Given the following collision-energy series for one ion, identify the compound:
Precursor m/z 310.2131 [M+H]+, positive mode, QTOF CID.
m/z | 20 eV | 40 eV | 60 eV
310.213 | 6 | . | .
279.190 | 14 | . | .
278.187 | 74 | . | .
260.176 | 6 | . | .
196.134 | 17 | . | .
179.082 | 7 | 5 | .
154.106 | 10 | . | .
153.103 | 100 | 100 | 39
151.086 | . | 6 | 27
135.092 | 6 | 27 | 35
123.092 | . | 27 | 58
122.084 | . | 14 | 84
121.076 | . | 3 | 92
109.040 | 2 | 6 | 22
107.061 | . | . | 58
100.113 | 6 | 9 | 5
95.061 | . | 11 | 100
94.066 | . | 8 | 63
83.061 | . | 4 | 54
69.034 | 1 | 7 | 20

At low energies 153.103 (C8H13N2O+) dominates the spectrum; 95.061 (C5H7N2+) does so at high energies.
formula	C16H27N3O3
smiles	CCC(CC)(CNC(=O)C1CCOC1c1ccnn1C)OC
